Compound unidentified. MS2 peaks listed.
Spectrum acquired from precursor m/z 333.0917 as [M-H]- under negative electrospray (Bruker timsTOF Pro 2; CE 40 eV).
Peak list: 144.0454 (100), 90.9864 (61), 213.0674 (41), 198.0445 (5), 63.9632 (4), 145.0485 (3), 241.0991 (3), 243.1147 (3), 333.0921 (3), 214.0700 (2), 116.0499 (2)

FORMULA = C16H18N2O4S
SMILES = CC1CCS(=O)(=O)CCN1C(=O)c1cccc2ccc(O)nc12
